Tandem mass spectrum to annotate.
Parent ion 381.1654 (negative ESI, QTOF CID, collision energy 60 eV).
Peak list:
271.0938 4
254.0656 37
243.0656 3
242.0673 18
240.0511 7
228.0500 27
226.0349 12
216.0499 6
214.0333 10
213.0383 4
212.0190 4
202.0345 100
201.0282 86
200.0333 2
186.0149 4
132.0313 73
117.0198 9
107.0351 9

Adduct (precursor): [M-H]-. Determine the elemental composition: C17H21F3N6O. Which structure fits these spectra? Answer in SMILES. O=C(C1CCCCC1)N1CCC(Nc2nc(C(F)(F)F)nc3[nH]cnc23)C1. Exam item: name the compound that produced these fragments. N-(1-cyclohexanecarbonylpyrrolidin-3-yl)-2-(trifluoromethyl)-9H-purin-6-amine.
